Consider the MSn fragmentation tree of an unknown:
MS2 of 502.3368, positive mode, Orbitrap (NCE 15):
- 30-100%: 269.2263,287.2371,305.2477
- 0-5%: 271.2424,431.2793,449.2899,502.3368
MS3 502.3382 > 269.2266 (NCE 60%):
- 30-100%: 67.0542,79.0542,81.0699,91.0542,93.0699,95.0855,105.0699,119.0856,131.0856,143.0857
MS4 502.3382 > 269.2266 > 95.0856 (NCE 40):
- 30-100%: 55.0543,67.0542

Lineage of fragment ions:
C26H48NO8+ -(C6H19NO8)-> C20H29+ -(C13H18)-> C7H11+
Adduct	[M+NH4]+
Formula	C26H44O8
Class	Terpene glycosides
Smiles	C=C1C(OC2OC(CO)C(O)C(O)C2O)CC2C(C)(C)C(O)CCC2(C)C1CCC(C)=CCO
Reported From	Acanthospermum hispidum
